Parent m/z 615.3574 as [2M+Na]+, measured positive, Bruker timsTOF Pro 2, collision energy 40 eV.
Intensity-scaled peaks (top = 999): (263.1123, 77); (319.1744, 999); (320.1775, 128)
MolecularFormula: C14H24N4O3
Peak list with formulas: 319.1744 C14H24N4NaO3+; 263.1123 C10H16N4NaO3+
What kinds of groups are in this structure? amide, methoxy
What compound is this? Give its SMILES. COCCC1(NC(=O)c2ncn(C(C)(C)C)n2)CCOC1
What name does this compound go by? 1-tert-butyl-N-[3-(2-methoxyethyl)oxolan-3-yl]-1H-1,2,4-triazole-3-carboxamide
